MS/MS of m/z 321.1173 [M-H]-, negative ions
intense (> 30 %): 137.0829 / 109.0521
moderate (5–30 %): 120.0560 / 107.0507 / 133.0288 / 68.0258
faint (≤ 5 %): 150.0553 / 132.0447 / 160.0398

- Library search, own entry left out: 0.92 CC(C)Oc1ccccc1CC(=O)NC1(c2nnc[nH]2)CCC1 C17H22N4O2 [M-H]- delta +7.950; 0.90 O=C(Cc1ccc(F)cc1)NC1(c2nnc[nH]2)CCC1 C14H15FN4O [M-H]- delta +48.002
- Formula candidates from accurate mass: C15H16F2N4O2 (+1.4 ppm), C10H14N10O3 (-1.4 ppm), C12H20F2N4O2S (-9.1 ppm), C14H18N4O5 (-9.8 ppm), C10H14F4N8 (-9.9 ppm); 53 CHNOPSFCl formulas within 10 ppm
- State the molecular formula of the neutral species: C15H16F2N4O2
- Major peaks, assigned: 137.0829 C6H9N4-, 120.0560 C6H6N3-, 109.0521 C4H5N4-
- Structural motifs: amide; benzene ring
- Top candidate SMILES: n1c[nH]c(C2(NC(=O)Cc3ccccc3OC(F)F)CCC2)n1
- Molecule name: 2-[2-(difluoromethoxy)phenyl]-N-[1-(4H-1,2,4-triazol-3-yl)cyclobutyl]acetamide
- Instrument: Bruker timsTOF Pro 2
- Energy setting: 40 eV
- CCS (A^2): 168.8
